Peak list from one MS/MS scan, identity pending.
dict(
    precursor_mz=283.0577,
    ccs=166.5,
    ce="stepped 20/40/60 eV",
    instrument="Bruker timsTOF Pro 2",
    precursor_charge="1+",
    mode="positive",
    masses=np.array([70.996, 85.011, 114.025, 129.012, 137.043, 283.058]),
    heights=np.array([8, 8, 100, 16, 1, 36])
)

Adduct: [M+H]+
Neutral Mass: 282.0497
Precursor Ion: C12H15N2O2S2+
Fragments: 114.025 C4H6N2S+
Formula: C12H14N2O2S2
Rdbe: 7
Groups: sulfone, benzene ring
Smiles: Cc1ccc(S(=O)(=O)Cc2snnc2C)cc1C
Name: 5-[(3,4-dimethylbenzenesulfonyl)methyl]-4-methyl-1,2,3-thiadiazole
